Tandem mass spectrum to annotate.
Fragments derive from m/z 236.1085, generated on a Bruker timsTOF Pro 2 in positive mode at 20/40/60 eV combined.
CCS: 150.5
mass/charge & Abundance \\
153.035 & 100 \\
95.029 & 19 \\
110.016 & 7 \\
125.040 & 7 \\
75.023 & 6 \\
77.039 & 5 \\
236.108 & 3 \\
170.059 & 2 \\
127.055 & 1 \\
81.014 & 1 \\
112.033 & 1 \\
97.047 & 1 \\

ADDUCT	[M+H-H2O]+
NEUTRAL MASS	253.1114
PRECURSOR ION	C13H15FNO2+
FRAGMENTS	153.035 C8H6FO2+, 125.040 C7H6FO+, 110.016 C6H3FO+, 95.029 C6H4F+, 75.023 C6H3+
DIAGNOSTIC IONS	77.039 = phenyl
FORMULA	C13H16FNO3
RDBE	6
GROUPS	amide; alcohol; methoxy; benzene ring; aryl fluoride
NAME	3-fluoro-4-methoxy-N-[(1r,3s)-3-hydroxy-3-methylcyclobutyl]benzamide
SMILES	C1C(NC(=O)c2ccc(OC)c(F)c2)CC1(C)O
